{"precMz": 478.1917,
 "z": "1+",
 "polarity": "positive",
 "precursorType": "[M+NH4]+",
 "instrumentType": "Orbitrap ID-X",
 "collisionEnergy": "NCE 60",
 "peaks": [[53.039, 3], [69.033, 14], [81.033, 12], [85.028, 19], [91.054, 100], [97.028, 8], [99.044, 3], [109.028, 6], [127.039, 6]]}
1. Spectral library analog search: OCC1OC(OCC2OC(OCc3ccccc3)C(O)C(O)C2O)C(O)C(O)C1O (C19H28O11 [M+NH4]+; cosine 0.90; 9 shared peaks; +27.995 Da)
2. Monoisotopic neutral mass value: 460.1581
3. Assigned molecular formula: C20H28O12
4. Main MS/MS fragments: 91.054 C7H7+, 85.028 C4H5O2+, 69.033 C4H5O+
5. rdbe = 7
6. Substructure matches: ester; alcohol; glycoside; benzene ring
7. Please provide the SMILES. C1(COC(=O)Cc2ccccc2)OC(OC2OC(CO)C(O)C(O)C2O)C(O)C(O)C1O
